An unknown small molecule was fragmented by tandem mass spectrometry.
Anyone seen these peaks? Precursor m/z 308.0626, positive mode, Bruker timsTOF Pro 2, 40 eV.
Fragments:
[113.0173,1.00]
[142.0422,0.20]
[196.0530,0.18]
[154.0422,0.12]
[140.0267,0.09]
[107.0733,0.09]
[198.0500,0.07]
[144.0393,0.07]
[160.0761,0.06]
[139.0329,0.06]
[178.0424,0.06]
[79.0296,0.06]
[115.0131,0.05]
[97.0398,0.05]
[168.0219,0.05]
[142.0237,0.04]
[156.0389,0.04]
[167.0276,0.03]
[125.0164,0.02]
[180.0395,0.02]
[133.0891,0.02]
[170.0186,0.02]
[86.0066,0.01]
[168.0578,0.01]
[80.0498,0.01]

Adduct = [M+H]+
Formula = C14H14ClN3OS
Smiles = O=C(CCSc1ncccn1)Nc1ccc(C)c(Cl)c1
